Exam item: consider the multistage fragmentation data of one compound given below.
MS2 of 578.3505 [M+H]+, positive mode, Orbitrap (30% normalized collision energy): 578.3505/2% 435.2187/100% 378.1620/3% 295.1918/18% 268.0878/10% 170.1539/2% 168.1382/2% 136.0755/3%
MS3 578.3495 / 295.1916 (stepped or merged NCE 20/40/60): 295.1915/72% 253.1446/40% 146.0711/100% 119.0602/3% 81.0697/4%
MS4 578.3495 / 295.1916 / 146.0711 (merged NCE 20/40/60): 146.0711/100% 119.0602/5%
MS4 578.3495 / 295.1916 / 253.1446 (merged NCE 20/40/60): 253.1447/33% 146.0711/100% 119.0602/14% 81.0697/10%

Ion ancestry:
C33H45FN5O3+, minus C15H22FNO3 gives C18H23N4+, minus C3H6 gives C15H17N4+
Formula: C33H44FN5O3
Smiles: CC(C)NC(=O)C1CCC(n2c(NC(=O)c3ccc(F)cc3)nc3ccc(CN4CCC(C(C)(C)O)CC4)cc32)CC1
Name: Belizatinib
